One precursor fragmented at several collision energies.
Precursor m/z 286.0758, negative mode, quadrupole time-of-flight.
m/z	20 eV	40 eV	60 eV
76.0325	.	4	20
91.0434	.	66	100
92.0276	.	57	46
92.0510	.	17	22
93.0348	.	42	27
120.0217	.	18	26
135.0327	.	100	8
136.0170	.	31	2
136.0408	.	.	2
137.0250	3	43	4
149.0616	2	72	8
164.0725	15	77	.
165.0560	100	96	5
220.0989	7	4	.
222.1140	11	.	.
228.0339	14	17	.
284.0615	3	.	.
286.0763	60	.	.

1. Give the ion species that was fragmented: [M-H]-
2. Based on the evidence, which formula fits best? C12H17NO5S
3. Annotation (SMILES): CCOC(=O)c1ccc(S(=O)(=O)NC(C)CO)cc1
